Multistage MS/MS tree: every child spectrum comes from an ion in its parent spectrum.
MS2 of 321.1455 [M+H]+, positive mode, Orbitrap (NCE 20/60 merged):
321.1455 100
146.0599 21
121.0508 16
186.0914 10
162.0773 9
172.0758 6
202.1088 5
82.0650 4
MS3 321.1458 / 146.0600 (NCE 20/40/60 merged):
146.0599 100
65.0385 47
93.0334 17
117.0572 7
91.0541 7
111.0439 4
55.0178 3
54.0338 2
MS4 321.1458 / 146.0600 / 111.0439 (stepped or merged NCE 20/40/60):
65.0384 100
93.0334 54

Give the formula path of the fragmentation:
C17H17N6O+, minus C8H9N5 gives C9H8NO+
1. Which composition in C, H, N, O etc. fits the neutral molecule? C17H16N6O
2. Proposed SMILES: c1nnc2ccc(N3CCCC(c4nc5ccccc5o4)C3)nn12
